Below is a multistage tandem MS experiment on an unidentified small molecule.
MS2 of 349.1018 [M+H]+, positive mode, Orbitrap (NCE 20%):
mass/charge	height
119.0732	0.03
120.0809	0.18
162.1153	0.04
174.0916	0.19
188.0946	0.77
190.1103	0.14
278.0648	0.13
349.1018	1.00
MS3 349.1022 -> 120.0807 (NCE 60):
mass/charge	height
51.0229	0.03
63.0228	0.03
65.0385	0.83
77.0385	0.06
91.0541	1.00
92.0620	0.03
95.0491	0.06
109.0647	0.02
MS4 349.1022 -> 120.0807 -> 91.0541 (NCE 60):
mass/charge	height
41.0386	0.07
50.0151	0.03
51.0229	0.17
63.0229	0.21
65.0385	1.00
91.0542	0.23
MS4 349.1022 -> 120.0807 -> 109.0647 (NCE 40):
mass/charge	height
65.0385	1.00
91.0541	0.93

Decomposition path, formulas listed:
C17H18FN2O3S+ -(C9H8FNO3S)-> C8H10N+ -(CH3N)-> C7H7+
Q: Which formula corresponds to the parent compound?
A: C17H17FN2O3S
Q: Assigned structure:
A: Cc1ccc(N2CCC(NS(=O)(=O)c3cccc(F)c3)C2=O)cc1
Q: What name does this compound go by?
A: 3-FLUORO-N-[1-(4-METHYLPHENYL)-2-OXOPYRROLIDIN-3-YL]BENZENE-1-SULFONAMIDE
